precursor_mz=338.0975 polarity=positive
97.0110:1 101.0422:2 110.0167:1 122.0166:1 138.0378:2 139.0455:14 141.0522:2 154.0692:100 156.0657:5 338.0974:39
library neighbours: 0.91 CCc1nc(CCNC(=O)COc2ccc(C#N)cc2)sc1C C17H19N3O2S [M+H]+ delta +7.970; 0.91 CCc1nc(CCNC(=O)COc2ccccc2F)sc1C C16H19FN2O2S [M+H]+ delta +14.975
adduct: [M+H]+
candidate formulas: C15H16FN3O3S (+1.7 ppm), C11H15N9S2 (+3.1 ppm), C16H9F2N7 (+4.4 ppm), C11H20Cl2F3N3O (-9.9 ppm); 84 CHNOPSFCl formulas within 10 ppm
formula: C15H16FN3O3S
precursor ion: C15H17FN3O3S+
fragments: 139.0455 C7H9NS+
smiles: CCc1nc(CCNC(=O)c2ccc([N+](=O)[O-])cc2F)sc1C
instrument: Bruker timsTOF Pro 2
collision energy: stepped 20/40/60 eV
ccs: 178.2
